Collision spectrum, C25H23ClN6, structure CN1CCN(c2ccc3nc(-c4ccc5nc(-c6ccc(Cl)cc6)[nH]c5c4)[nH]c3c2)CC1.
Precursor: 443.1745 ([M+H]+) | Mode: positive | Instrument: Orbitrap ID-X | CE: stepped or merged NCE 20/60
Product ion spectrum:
"Ion m/z","Rel. Int."
"58.0650","38"
"70.0649","24"
"72.0806","21"
"106.0649","18"
"131.0603","32"
"133.0760","26"
"344.0834","19"
"358.0877","24"
"372.1020","24"
"384.1026","19"
"386.1183","44"
"443.1738","100"
